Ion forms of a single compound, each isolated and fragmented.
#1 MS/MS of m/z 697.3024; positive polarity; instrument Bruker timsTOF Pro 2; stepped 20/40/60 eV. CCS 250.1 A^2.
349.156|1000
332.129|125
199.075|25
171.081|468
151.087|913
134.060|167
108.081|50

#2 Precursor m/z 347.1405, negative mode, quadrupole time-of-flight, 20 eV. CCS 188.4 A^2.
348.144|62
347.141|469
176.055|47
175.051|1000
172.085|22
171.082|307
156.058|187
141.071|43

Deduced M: 348.1476 from 697.3024 as [2M+H]+; 348.1478 from 347.1405 as [M-H]-.
{"formula": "C21H20N2O3", "fragments": "from the [M-H]- precursor, 175.051 C9H7N2O2-, 171.082 C12H11O-, 156.058 C11H8O-, 141.071 C11H9-", "smiles": "COc1ccc2cccc(CC(=O)Nc3ccc(C(N)=O)c(C)c3)c2c1"}
